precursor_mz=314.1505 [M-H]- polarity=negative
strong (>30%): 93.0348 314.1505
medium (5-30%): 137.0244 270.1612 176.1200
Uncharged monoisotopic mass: 315.1583
Chemical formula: C17H21N3O3
2D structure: O=C(O)c1ccccc1OCCN1CCCC(c2ccn[nH]2)C1
Instrument: Bruker timsTOF Pro 2
Which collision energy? 20 eV
CCS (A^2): 173.5
